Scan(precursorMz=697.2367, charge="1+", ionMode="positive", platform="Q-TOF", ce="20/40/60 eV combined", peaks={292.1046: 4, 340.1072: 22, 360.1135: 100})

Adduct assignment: [2M+Na]+
What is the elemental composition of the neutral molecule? C16H17F2N3O3
